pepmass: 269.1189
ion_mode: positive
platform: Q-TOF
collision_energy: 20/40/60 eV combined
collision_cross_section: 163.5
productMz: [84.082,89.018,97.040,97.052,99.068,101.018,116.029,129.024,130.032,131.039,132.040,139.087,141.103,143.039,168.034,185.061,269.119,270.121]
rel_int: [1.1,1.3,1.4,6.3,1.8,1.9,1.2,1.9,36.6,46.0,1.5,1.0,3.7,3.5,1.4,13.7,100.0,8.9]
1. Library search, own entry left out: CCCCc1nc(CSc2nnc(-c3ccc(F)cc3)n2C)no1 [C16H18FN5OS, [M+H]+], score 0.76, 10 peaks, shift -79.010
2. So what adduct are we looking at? [M+H]+
3. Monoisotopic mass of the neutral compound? 268.1106
4. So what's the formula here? C10H16N6OS
5. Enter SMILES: CCCCc1nc(CSc2nnc(N)n2C)no1
